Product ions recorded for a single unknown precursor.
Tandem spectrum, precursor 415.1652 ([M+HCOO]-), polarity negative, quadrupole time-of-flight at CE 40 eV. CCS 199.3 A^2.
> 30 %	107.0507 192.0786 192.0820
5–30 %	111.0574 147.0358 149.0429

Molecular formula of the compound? C16H26N4O4S
2D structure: Cc1cccc(OCCNC(=O)N2CCN(S(=O)(=O)N(C)C)CC2)c1
